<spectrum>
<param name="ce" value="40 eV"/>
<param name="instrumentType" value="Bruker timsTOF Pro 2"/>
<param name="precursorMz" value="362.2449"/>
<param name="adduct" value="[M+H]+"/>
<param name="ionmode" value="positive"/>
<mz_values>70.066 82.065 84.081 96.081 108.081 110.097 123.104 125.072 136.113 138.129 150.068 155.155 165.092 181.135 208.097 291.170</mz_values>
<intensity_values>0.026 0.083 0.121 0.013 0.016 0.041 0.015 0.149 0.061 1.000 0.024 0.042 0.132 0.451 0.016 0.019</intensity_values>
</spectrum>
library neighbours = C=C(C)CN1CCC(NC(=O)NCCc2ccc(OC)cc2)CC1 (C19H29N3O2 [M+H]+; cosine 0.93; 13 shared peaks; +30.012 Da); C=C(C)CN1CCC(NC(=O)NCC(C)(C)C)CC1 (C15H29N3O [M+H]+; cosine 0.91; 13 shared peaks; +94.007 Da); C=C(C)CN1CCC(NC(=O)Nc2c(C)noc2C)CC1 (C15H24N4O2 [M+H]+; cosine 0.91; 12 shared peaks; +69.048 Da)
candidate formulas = C19H36ClNO3 (-2.1 ppm), C20H31N3O3 (+3.0 ppm), C14H32N7O2P (+5.9 ppm), C18H30F3N3O (+9.8 ppm); 20 CHNOPSFCl formulas within 10 ppm
formula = C20H31N3O3
fragments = 181.135 C10H17N2O+; 165.092 C10H13O2+; 155.155 C9H19N2+; 138.129 C9H16N+; 136.113 C9H14N+; 125.072 C6H9N2O+; 84.081 C5H10N+; 82.065 C5H8N+
smiles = C=C(C)CN1CCC(NC(=O)NCCc2ccc(OC)c(OC)c2)CC1
